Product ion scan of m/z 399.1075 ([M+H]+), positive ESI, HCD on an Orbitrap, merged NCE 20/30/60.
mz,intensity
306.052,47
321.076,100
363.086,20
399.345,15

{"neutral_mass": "398.1002", "formula": "C21H18O8", "fragments": "363.086 C21H15O6+; 321.076 C19H13O5+; 306.052 C18H10O5+", "np_class": "Polyketides / Polycyclic aromatic polyketides", "name": "Daunomycinone", "smiles": "C1(O)CC(O)(C(C)=O)Cc2c(O)c3c(c(O)c21)C(=O)c1c(OC)cccc1C3=O", "main_family": "Streptomycetaceae"}
